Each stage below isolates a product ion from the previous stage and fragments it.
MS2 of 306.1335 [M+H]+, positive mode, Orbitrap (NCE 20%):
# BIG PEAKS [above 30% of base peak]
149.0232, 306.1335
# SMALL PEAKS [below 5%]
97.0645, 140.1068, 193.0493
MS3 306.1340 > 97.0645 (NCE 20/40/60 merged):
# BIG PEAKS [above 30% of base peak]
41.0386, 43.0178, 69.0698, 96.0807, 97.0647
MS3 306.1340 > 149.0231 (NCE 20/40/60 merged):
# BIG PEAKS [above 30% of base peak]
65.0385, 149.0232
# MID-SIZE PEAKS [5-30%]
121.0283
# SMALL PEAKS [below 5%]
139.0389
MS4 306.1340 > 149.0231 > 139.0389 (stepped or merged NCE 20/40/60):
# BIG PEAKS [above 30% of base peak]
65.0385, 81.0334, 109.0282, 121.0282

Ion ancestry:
C16H20NO5+ -(C10H11NO4)-> C6H9O+
C16H20NO5+ -(C8H15NO2)-> C8H5O3+
Question: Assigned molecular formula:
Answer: C16H19NO5
Question: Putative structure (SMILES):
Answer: O=C(c1ccc2c(c1)OCO2)N1CCOC2(CCOCC2)C1
